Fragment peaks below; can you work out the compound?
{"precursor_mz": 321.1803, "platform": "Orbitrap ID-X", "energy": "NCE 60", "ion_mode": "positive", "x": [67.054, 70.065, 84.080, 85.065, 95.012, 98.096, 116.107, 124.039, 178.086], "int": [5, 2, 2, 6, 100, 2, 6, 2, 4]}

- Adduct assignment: [M+H]+
- Which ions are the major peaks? 178.086 C10H12NO2+, 116.107 C6H14NO+, 95.012 C5H3O2+, 85.065 C5H9O+, 67.054 C5H7+
- Which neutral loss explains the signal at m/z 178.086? C7H13NO2
- Which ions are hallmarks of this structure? 84.080 = tetrahydropyridinium (piperidine type)
- Formula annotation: C17H24N2O4
- Which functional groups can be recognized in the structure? amide, piperidine, furan
- What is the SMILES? CN(CC1CCCO1)C(=O)C1CCN(C(=O)c2ccoc2)CC1
